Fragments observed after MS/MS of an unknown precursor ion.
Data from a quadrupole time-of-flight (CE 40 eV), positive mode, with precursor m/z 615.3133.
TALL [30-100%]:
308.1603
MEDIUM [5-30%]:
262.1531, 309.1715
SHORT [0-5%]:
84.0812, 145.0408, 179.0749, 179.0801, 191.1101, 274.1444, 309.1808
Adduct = [2M+H]+
Precursor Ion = C30H43N6O8+
Formula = C15H21N3O4
Smiles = CCCCn1nc(C(=O)N2CCC(C)(C(=O)O)C2)ccc1=O
